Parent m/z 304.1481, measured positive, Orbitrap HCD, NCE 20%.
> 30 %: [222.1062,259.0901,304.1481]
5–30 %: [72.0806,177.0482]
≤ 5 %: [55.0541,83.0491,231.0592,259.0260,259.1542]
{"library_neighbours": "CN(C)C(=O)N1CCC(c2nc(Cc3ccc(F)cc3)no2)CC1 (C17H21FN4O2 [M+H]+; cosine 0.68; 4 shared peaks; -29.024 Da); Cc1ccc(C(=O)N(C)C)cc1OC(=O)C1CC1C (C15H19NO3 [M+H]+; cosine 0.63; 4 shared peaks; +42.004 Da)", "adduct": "[M+H]+", "neutral_mass": "303.1405", "candidate_formulas": "C11H24F2NO4P (-0.9 ppm), C16H21N3OS (+1.0 ppm), C12H24ClF2NO3 (-1.5 ppm), C14H23FNO3P (+2.9 ppm), C13H19F2N3O3 (+4.5 ppm); 13 CHNOPSFCl formulas within 5 ppm", "formula": "C16H21N3OS", "neutral_losses": "C2H7N (dimethylamine or ethylamine) to 259.0901", "groups": "amide, tertiary amine, benzene ring, thiazole", "smiles": "CN(C)CCN(C(=O)C1CCC1)c1nc2ccccc2s1"}
